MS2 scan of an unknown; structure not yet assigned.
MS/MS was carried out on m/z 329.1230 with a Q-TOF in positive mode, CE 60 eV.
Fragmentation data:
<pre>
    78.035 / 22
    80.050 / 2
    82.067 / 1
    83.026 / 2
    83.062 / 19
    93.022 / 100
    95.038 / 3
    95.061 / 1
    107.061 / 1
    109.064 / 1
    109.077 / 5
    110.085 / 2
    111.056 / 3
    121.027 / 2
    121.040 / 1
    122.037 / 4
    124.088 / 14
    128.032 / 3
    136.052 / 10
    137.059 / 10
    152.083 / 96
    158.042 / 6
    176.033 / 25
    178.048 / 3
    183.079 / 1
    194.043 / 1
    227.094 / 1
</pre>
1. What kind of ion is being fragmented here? [M+H]+
2. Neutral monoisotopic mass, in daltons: 328.1147
3. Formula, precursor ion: C14H16F3N4O2+
4. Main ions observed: 176.033 C7H5F3NO+
5. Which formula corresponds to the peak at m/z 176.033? C7H5F3NO+
6. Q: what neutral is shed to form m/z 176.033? C7H11N3O
7. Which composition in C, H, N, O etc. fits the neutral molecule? C14H15F3N4O2
8. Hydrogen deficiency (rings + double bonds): 8
9. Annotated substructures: amide; pyridine; pyrazole; trifluoromethyl
10. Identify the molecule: 6-(2,2,2-trifluoroethoxy)-N-(1,3,4-trimethyl-1H-pyrazol-5-yl)pyridine-2-carboxamide
11. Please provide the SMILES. Cc1nn(C)c(NC(=O)c2cccc(OCC(F)(F)F)n2)c1C
